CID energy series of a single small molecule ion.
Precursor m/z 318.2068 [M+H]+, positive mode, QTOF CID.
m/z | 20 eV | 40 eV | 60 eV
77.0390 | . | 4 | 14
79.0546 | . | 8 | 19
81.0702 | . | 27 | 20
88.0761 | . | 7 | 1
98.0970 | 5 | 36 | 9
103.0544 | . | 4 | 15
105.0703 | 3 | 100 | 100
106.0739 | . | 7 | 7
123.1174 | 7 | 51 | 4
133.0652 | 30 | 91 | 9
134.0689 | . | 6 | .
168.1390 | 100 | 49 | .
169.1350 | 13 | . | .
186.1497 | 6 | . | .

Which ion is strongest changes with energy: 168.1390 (C10H18NO+) at the low end, 105.0703 (C8H9+) at the high end.
{"fragments": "168.1390 C10H18NO+; 133.0652 C9H9O+; 123.1174 C9H15+; 105.0703 C8H9+; 103.0544 C8H7+; 98.0970 C6H12N+; 81.0702 C6H9+; 79.0546 C6H7+", "formula": "C19H27NO3", "smiles": "CC1Oc2ccccc2C1NC(=O)C(C)(C)C1CCC(O)CC1"}
